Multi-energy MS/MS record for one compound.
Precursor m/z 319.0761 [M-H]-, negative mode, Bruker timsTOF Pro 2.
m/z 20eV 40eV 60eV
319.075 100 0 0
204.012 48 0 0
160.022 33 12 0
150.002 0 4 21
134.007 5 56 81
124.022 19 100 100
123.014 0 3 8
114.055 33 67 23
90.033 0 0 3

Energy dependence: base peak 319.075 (C15H15N2O4S-) at low CE -> 124.022 (C6H6NS-) at high CE.
Question: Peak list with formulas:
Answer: 204.012 C10H6NO2S-, 160.022 C9H6NS-, 150.002 C7H4NOS-, 134.007 C7H4NS-, 124.022 C6H6NS-, 114.055 C5H8NO2-
Question: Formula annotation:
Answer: C15H16N2O4S
Question: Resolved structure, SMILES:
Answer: O=C(O)C1CCN(C(=O)CC2Sc3ccccc3NC2=O)C1
